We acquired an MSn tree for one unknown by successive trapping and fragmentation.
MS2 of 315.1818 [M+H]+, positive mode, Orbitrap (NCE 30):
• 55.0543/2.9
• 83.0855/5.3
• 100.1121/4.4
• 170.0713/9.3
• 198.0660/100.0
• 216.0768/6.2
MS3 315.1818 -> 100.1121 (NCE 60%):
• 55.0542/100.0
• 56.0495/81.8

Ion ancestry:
C17H23N4O2+ -(C11H9N3O2)-> C6H14N+
Q: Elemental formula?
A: C17H22N4O2
Q: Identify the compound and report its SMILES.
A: CCC(C)C(CO)NC(=O)c1cccc(Nc2ncccn2)c1
